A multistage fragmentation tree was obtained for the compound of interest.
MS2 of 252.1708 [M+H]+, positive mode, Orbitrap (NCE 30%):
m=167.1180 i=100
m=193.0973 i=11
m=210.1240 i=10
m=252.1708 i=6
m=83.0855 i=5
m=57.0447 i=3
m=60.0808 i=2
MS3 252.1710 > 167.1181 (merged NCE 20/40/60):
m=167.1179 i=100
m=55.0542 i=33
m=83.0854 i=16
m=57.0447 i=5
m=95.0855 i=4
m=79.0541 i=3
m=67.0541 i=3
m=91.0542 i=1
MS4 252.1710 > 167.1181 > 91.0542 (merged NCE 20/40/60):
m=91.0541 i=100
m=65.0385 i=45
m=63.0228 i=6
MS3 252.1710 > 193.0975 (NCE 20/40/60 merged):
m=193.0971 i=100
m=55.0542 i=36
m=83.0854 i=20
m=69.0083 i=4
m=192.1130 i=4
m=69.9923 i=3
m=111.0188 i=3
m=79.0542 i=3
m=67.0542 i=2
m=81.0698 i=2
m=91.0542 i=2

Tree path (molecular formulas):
C13H22N3O2+ -(C4H7NO)-> C9H15N2O+
C13H22N3O2+ -(C3H9N)-> C10H13N2O2+
Question: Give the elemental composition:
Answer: C13H21N3O2
Question: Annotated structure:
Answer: C1CCCC1(C)c1cc(NC(=O)NC(C)C)no1
